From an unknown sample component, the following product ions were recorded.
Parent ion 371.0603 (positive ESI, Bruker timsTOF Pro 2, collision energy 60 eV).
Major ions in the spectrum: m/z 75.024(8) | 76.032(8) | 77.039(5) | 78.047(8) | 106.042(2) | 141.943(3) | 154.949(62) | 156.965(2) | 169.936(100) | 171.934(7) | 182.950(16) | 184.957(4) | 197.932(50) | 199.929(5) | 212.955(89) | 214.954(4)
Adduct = [M+H]+
Formula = C15H19BrN2O4
Name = rac-2-[(3R,4S)-1-(2-bromo-6-methoxybenzoyl)-4-hydroxypyrrolidin-3-yl]-N-methylacetamide
Smiles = c1ccc(OC)c(C(=O)N2CC(O)C(CC(=O)NC)C2)c1Br
